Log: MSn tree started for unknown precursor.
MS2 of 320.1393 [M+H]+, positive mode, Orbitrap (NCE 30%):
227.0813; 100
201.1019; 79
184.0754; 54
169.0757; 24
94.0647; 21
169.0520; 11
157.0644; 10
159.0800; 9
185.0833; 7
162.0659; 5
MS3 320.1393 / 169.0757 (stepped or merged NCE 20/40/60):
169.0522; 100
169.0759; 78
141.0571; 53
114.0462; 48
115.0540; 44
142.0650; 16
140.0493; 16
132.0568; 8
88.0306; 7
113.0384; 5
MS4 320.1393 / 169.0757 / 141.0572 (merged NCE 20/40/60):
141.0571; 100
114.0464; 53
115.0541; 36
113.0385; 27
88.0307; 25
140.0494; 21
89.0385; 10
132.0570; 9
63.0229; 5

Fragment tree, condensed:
C19H18N3O2+, minus C8H9NO2 gives C11H9N2+, minus CH2N gives C10H7N+
1. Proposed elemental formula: C19H17N3O2
2. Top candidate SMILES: COc1ccc2ccccc2c1C=NNC(=O)Nc1ccccc1
